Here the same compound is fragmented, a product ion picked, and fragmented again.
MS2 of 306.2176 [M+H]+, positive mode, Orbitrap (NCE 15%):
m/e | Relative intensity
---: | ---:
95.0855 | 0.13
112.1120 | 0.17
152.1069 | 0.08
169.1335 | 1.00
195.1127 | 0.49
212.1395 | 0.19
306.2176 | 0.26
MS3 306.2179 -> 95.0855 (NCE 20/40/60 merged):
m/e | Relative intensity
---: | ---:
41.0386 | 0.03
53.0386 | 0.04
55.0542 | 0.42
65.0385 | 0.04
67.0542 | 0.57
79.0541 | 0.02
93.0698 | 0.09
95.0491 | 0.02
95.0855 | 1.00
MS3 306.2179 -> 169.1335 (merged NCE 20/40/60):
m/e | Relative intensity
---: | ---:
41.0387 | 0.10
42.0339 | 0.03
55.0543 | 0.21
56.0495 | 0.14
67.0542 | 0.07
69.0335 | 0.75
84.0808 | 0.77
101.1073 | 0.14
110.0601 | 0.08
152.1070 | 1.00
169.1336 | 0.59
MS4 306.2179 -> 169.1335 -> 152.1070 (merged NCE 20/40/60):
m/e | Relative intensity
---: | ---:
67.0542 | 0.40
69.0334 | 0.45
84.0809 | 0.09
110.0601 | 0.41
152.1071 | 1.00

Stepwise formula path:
C17H28N3O2+ -(C10H17N3O2)-> C7H11+
C17H28N3O2+ -(C8H11NO)-> C9H17N2O+ -(H3N)-> C9H14NO+
Q: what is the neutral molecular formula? C17H27N3O2. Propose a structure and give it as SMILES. O=C(NCC1=CCCCC1)NC1CCN(C(=O)C2CC2)CC1.
